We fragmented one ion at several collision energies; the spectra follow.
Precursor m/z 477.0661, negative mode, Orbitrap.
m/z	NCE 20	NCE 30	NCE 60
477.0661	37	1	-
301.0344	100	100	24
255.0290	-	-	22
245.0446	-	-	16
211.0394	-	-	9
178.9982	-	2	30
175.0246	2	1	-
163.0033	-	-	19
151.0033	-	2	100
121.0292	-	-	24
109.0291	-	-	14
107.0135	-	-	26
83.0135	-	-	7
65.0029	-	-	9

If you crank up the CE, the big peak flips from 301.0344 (C15H9O7-) to 151.0033 (C7H3O4-).
1. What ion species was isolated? [M-H]-
2. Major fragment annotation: 301.0344 C15H9O7-; 255.0290 C14H7O5-; 163.0033 C8H3O4-; 151.0033 C7H3O4-; 109.0291 C6H5O2-; 107.0135 C6H3O2-
3. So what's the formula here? C21H18O13
4. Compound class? Flavonoids / Flavonoid glycosides
5. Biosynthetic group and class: Shikimates and Phenylpropanoids > Flavonoids > Flavonols
6. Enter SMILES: O=C(O)C1OC(Oc2c(-c3ccc(O)c(O)c3)oc3cc(O)cc(O)c3c2=O)C(O)C(O)C1O
7. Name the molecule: quercetin 3-O-glucuronide
8. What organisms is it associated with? Vitis vinifera, Betula pendula and others
